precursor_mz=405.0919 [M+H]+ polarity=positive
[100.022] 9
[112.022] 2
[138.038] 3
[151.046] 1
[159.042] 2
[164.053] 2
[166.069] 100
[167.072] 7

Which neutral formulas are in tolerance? C12H17N6O8P (+0.2 ppm), C17H19F3N2O2S2 (+1.5 ppm), C22H16F4OS (-2.9 ppm), C12H22Cl2N4O7 (-4.8 ppm), C17H17ClN6O2S (+5.9 ppm); 236 CHNOPSFCl formulas within 10 ppm. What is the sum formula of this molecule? C17H19F3N2O2S2. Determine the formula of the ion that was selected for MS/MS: C17H20F3N2O2S2+. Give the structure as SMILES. Cc1csc(C2(NS(=O)(=O)Cc3cccc(C(F)(F)F)c3)CCCC2)n1. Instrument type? Bruker timsTOF Pro 2. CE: 40 eV. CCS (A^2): 181.8.
